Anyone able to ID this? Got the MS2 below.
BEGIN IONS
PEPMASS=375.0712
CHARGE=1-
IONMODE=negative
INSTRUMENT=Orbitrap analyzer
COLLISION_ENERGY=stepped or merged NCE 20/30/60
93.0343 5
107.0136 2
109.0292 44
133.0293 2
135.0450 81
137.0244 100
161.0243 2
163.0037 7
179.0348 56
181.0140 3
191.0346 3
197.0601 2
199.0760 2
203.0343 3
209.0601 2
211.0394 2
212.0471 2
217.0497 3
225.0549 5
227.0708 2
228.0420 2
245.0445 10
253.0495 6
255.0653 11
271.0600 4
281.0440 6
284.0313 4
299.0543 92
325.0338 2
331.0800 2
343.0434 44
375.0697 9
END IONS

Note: [M-H]- assumed; M = 375.0712 + 1.0073 = 376.0785 Da.
Candidates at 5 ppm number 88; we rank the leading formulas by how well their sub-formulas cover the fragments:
C12H17N4O8P +0.2 ppm, 100%
C12H17FN6O3S2 -0.8 ppm, 100%
C19H17FO5S +1.1 ppm, 100%
C11H13FN6O8 +1.6 ppm, 100%
C18H16O9 -2.5 ppm, 100%
Coverage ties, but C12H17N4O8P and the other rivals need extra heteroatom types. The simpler C18H16O9 is right (-2.5 ppm; RDBE 11).
Can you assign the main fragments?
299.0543 C16H11O6-, loss of C2H4O3
179.0348 C9H7O4-, loss of C9H8O5
137.0244 C7H5O3-, loss of C11H10O6
135.0450 C8H7O2-, loss of C10H8O7
109.0292 C6H5O2-, loss of C12H10O7
Fragment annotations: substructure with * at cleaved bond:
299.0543 *Cc1c(O)c(*)c(C)c2c1OC(=O)c1c(C)cc(O)c(O)c1O2
137.0244 *Oc1c(*)c(C)cc(O)c1O
The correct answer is 3,9,10-Trihydroxy-4-(methoxymethyl)-1,7-dimethyl-6-oxobenzo)b()1,4(benzodioxepine-2-carboxylic acid, C18H16O9, SMILES COCc1c(O)c(C(=O)O)c(C)c2c1OC(=O)c1c(C)cc(O)c(O)c1O2.
